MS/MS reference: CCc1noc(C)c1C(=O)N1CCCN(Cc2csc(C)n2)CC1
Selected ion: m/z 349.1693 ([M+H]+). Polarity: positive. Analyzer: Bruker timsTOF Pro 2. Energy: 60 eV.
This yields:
ProductMz | intensity | assignment
---: | ---: | ---:
138.0552 | 6 | C7H8NO2+
114.0176 | 4 | 
112.0219 | 82 | C5H6NS+
98.0840 | 2 | C5H10N2+
96.0448 | 20 | C5H6NO+
70.9951 | 100 | 
68.0131 | 39 | C3H2NO+
Ion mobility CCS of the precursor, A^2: 178.1
